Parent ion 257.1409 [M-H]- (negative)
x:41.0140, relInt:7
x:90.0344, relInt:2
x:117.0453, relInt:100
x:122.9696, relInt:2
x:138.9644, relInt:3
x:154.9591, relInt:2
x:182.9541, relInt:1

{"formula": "C14H18N4O", "precursor_ion": "C14H17N4O-", "fragments": "117.0453 C7H5N2-", "groups": "amide, secondary amine, benzene ring, piperidine, pyrazole", "smiles": "O=C(NCC1CCCNC1)c1n[nH]c2ccccc12", "instrument": "Orbitrap ID-X", "collision_energy": "NCE 60%"}
